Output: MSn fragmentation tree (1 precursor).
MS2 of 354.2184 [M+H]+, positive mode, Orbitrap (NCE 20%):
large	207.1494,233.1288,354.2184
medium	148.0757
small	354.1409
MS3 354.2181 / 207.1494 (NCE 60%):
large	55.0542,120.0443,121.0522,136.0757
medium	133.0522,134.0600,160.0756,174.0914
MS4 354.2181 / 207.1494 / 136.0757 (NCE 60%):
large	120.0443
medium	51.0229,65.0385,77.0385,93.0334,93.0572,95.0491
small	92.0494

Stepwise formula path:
C21H28N3O2+, minus C9H9NO gives C12H19N2O+, minus C4H9N gives C8H10NO+
Write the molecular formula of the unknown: C21H27N3O2. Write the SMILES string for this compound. COc1ccccc1N1CCC(CNC(=O)c2cc3c([nH]2)CCCC3)C1.
